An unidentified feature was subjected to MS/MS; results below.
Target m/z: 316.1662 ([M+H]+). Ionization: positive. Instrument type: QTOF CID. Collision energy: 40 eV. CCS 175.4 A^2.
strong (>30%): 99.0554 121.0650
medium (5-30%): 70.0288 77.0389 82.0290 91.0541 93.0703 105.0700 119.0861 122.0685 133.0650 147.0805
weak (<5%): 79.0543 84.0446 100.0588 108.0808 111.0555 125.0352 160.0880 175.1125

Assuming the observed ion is [M+H]+, M is 316.1662 - 1.0073 = 315.1589 Da.
How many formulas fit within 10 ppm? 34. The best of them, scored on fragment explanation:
C14H22FN3O4 -1.6 ppm, 99%
C17H21N3O3 +2.0 ppm, 99%
C11H22N7O2P +5.3 ppm, 99%
C10H18FN9O2 +6.9 ppm, 99%
Fragment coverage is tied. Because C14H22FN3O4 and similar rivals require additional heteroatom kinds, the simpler C17H21N3O3 is chosen (+2.0 ppm; RDBE 9).
Key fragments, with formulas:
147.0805 C10H11O+, loss of C7H11N3O2
133.0650 C9H9O+, loss of C8H13N3O2
121.0650 C8H9O+, loss of C9H13N3O2
99.0554 C4H7N2O+, loss of C13H15NO2
91.0541 C7H7+, loss of C10H15N3O3; benzyl/tropylium
Bond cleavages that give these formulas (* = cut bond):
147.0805 *c1ccc(*)c(OCC2CC2)c1
133.0650 *COc1cc(C)ccc1C*
99.0554 *NCc1ccon1
91.0541 *c1ccc(C)cc1*
Formula C17H21N3O3 - structure Cc1ccc(CNC(=O)NCc2ccon2)c(OCC2CC2)c1.
